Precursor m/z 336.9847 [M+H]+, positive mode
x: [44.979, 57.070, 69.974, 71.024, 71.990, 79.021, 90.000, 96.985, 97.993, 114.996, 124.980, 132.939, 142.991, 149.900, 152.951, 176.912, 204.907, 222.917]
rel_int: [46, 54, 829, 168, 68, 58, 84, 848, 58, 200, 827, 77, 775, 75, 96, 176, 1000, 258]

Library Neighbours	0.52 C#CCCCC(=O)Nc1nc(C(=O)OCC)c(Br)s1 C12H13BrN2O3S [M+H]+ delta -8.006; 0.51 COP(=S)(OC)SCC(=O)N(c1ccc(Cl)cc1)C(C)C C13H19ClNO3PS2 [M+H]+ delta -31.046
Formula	C10H13BrN2O4S
Smiles	COC(=O)c1nc(NC(=O)OC(C)(C)C)sc1Br
Instrument	Orbitrap ID-X
Collision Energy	NCE 60
